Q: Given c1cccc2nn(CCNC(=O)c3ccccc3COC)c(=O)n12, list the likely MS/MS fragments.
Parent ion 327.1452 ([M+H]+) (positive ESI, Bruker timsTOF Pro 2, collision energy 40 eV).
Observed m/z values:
peak_mz: [78.035,91.055,93.046,107.061,119.051,132.045,134.072,149.060,160.077,162.067,295.120]
abundance: [34,303,157,26,535,32,30,999,179,532,27]
CCS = 175.7
